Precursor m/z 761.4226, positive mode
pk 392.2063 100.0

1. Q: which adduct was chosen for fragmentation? [2M+Na]+
2. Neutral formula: C20H27N5O2
3. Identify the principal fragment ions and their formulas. 392.2063 C20H27N5NaO2+
4. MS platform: Bruker timsTOF Pro 2
5. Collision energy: 60 eV
6. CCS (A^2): 292.4
